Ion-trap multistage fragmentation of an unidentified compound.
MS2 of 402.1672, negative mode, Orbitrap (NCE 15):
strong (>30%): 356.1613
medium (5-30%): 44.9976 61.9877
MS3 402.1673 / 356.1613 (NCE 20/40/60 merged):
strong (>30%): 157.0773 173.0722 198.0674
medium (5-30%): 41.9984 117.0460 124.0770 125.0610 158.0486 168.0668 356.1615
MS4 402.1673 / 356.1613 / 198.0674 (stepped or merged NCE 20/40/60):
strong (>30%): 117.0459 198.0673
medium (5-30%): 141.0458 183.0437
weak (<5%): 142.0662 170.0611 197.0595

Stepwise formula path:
C20H24N3O6-, minus CH2O2 gives C19H22N3O4-, minus C8H14O3 gives C11H8N3O-
What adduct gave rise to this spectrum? [M+HCOO]-. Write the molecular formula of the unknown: C19H23N3O4. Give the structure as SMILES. c1cccc(OC)c1-c1nn(C)cc1C(=O)NC1CCC(C(=O)O)CC1. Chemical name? 4-[3-(2-methoxyphenyl)-1-methyl-1H-pyrazole-4-amido]cyclohexane-1-carboxylic acid.
